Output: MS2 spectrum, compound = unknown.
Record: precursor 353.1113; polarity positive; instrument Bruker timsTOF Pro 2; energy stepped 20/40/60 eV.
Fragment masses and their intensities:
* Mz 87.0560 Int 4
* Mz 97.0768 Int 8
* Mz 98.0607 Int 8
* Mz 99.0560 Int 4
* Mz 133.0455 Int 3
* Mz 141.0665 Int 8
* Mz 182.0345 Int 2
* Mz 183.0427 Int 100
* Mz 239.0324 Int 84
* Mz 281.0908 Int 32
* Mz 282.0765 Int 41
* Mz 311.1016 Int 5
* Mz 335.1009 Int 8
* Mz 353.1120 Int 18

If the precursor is [M+H]+, then M = 353.1113 - 1.0073 = 352.1040 Da.
Got 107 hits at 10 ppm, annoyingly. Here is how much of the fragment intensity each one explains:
C8H17F4N6O3P +1.2 ppm, 100%
C17H15F3N2O3 +1.6 ppm, 100%
C15H12N8O3 +2.2 ppm, 100%
Spectrum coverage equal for C17H15F3N2O3 and C15H12N8O3. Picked C17H15F3N2O3, +1.6 ppm, RDBE 10.
Can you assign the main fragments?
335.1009 C17H14F3N2O2+, loss of water (H2O)
311.1016 C15H14F3N2O2+, loss of C2H2O
282.0765 C14H11F3NO2+, loss of C3H5NO
281.0908 C14H12F3N2O+, loss of C3H4O2
239.0324 C12H6F3O2+, loss of C5H10N2O
183.0427 C10H6F3+, loss of C7H10N2O3
98.0607 C5H8NO+, loss of C12H8F3NO2
97.0768 C5H9N2+, loss of C12H7F3O3
87.0560 C3H7N2O+, loss of C14H9F3O2
Solution: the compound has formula C17H15F3N2O3 and SMILES O=C1CCN(C(=O)c2ccc(-c3cccc(C(F)(F)F)c3)o2)CCN1.
